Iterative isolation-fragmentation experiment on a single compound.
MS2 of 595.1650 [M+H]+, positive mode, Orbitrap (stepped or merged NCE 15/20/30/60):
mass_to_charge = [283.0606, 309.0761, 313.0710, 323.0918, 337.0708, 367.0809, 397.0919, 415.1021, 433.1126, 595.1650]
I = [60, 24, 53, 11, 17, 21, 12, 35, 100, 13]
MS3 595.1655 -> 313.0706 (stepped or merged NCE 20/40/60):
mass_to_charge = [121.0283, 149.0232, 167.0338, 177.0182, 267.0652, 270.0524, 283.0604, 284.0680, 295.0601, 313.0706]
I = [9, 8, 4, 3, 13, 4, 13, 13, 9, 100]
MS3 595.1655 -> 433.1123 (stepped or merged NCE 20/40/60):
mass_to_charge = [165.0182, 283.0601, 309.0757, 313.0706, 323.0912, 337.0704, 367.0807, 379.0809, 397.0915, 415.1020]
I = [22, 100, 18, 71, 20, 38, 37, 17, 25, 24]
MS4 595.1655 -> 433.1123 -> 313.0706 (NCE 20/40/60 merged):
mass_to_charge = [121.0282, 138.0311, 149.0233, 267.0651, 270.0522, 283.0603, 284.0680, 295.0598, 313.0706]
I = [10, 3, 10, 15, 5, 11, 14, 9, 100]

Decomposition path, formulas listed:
C27H31O15+ -(C10H18O9)-> C17H13O6+
C27H31O15+ -(C6H10O5)-> C21H21O10+ -(C4H8O4)-> C17H13O6+
{"formula": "C27H30O15", "class": "Phenylpropanoids and polyketides / Flavonoids", "smiles": "O=c1cc(-c2ccc(O)cc2)oc2cc(O)c(C3OC(CO)C(O)C(O)C3OC3OC(CO)C(O)C(O)C3O)c(O)c12", "name": "Meloside A"}
